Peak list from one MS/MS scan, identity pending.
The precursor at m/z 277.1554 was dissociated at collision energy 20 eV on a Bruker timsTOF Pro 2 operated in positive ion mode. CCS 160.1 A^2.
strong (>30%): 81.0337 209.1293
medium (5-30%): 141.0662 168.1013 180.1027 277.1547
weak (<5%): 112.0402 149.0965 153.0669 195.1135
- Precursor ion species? [M+H-H2O]+
- Monoisotopic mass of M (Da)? 294.1580
- Parent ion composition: C15H21N2O3+
- Fragment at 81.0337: C5H5O+
- Which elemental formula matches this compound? C15H22N2O4
- What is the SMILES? CCC(C)(O)CNC(=O)C1CC(=O)N(Cc2ccco2)C1
